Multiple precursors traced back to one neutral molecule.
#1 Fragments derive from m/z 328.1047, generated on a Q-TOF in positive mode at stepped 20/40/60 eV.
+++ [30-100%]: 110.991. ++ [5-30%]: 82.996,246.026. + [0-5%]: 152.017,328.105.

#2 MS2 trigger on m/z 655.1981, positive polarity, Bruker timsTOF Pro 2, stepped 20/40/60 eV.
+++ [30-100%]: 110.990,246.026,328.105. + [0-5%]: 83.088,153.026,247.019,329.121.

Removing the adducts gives 327.0974 from 328.1047 as [M+H]+; 327.0954 from 655.1981 as [2M+H]+.
Proposed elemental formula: C15H21NO3S2
Label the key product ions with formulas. from the [2M+H]+ precursor, 328.105 C15H22NO3S2+, 246.026 C9H12NO3S2+, 110.990 C5H3OS+
Structure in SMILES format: c1sccc1C(=O)N(C1CCCCC1)C1CCS(=O)(=O)C1
